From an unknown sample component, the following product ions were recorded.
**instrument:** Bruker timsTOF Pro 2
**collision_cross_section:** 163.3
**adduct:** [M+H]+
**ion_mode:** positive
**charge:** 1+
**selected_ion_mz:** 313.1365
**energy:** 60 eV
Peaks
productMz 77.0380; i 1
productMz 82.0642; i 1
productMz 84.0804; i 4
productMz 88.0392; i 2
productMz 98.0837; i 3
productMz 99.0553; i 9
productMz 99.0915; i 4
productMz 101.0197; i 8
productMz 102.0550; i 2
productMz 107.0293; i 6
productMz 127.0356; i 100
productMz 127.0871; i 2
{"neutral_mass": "312.1285", "precursor_ion": "C15H19F2N2O3+", "fragments": "127.0356 C7H5F2+, 107.0293 C7H4F+, 99.0915 C5H11N2+, 99.0553 C4H7N2O+, 84.0804 C5H10N+", "formula": "C15H18F2N2O3", "rdbe": "7", "groups": "amide, methoxy, carbamate, benzene ring, aryl fluoride", "smiles": "COC(=O)N1CCCN(C(=O)Cc2cc(F)ccc2F)CC1"}
